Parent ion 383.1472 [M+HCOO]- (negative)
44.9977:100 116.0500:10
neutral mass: 338.1491
formula: C17H18N6O2
fragments: 116.0500 C8H6N-
smiles: O=C(Nc1cnn(CC2CCCO2)c1)c1cn(-c2ccccc2)nn1
instrument: Orbitrap ID-X
collision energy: NCE 60
